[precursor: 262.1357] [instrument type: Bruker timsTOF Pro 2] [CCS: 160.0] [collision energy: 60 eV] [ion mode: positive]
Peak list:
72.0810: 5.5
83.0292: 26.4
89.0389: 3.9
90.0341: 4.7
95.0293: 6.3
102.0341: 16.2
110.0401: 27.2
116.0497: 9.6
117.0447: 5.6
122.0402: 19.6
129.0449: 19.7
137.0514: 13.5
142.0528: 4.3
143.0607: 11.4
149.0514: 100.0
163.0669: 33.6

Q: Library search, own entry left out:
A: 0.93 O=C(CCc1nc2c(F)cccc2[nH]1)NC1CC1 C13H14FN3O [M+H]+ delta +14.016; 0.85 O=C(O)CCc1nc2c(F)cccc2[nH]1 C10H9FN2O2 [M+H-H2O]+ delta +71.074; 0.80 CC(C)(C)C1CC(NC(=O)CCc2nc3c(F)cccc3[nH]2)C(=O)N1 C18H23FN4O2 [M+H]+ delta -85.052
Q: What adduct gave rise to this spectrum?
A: [M+H]+
Q: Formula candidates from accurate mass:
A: C16H20ClN (0.0 ppm), C14H16FN3O (+2.6 ppm), C12H21FNO2P (-3.7 ppm), C13H21ClFNO (-4.4 ppm); 12 CHNOPSFCl formulas within 10 ppm
Q: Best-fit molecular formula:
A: C14H16FN3O
Q: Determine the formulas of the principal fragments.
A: 163.0669 C9H8FN2+, 149.0514 C8H6FN2+, 137.0514 C7H6FN2+, 129.0449 C8H5N2+, 102.0341 C7H4N+
Q: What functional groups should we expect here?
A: amide; benzene ring; pyrrolidine; imidazole; aryl fluoride
Q: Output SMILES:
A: C1CCN(C(=O)CCc2nc3c(F)cccc3[nH]2)C1
